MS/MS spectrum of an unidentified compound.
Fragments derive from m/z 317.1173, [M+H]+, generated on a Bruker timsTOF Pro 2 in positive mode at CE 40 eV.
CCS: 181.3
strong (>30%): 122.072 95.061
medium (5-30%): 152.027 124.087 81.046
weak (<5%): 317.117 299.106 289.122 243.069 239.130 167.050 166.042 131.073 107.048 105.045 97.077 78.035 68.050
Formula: C16H17ClN4O
Groups: amide, aniline nitrogen, benzene ring, pyrimidine, aryl chloride
Smiles: CNc1nc(C)cc(C(=O)N2c3ccc(Cl)cc3CC2C)n1
